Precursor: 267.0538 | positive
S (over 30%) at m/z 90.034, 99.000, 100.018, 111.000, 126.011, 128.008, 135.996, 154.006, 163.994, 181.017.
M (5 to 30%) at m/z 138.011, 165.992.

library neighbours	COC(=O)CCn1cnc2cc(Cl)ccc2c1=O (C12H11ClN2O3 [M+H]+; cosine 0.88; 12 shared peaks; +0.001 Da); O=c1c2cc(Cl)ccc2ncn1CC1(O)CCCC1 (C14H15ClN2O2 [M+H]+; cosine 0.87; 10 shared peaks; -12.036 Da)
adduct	[M+H]+
neutral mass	266.0458
formula	C12H11ClN2O3
fragments	181.017 C8H6ClN2O+
smiles	COC(=O)CCn1cnc2ccc(Cl)cc2c1=O
instrument	Bruker timsTOF Pro 2
collision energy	60 eV
ccs	156.1
